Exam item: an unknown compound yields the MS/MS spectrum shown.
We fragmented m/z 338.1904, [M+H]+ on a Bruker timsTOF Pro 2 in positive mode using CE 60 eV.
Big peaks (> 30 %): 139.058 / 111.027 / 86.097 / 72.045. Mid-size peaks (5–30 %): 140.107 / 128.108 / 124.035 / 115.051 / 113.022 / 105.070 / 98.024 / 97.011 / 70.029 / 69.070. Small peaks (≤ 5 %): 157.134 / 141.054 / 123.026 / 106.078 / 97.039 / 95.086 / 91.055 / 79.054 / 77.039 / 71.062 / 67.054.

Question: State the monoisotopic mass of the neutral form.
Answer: 337.1824
Question: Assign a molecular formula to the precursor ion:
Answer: C17H28N3O2S+
Question: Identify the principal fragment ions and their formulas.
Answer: 140.107 C8H14NO+, 139.058 C8H11S+, 111.027 C6H7S+, 86.097 C5H12N+, 72.045 C3H6NO+
Question: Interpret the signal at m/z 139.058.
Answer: C8H11S+
Question: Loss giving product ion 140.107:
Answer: C9H14N2OS
Question: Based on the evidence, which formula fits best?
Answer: C17H27N3O2S
Question: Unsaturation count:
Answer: 6
Question: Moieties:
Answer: amide, urea, thiophene
Question: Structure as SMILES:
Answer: Cc1ccc(CC(C)NC(=O)NCCC(=O)NC2CCCC2)s1
